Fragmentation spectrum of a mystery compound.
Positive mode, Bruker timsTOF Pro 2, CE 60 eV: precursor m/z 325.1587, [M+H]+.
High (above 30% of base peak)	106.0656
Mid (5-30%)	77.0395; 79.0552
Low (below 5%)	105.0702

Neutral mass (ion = [M+H]+): 325.1587 - 1.0073 = 324.1514 Da.
10 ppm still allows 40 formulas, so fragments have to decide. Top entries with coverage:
C16H22ClFN4 -0.9 ppm, 100%
C16H24N2O3S +2.0 ppm, 100%
C17H17FN6 +4.8 ppm, 100%
C13H20N6O4 -9.8 ppm, 100%
C16H24N2O3S and C17H17FN6 explain the fragments about equally well. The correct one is C16H24N2O3S (+2.0 ppm, RDBE 6).
Peak-by-peak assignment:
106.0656 C7H8N+, loss of C9H17NO3S
79.0552 C6H7+, loss of C10H18N2O3S
77.0395 C6H5+, loss of C10H20N2O3S; phenyl
Annotation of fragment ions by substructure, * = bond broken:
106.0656 *Cc1ccc(N*)cc1
79.0552 *c1ccc(*)cc1
77.0395 *c1ccc(*)cc1
Identified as 3,3-dimethyl-N-(4-{[(prop-2-en-1-yl)sulfamoyl]methyl}phenyl)butanamide (C16H24N2O3S); SMILES: C=CCNS(=O)(=O)Cc1ccc(NC(=O)CC(C)(C)C)cc1
